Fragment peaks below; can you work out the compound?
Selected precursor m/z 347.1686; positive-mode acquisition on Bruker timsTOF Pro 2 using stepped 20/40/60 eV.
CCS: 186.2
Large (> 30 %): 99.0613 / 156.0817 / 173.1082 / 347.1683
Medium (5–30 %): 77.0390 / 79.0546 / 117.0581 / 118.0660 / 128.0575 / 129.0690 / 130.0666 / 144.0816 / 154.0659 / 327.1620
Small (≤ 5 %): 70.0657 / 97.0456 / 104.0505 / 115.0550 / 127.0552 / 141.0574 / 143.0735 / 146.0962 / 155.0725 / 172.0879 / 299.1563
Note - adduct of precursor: [M+H]+
Elemental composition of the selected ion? C18H21F2N4O+
Fragment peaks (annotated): 327.1620 C18H20FN4O+; 156.0817 C8H11FNO+; 99.0613 C6H8F+
Which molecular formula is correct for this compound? C18H20F2N4O
Rings/DBs: 10
Tentative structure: O=C(C1CCCC(F)(F)C1)N1CCc2c(nnn2-c2ccccc2)C1
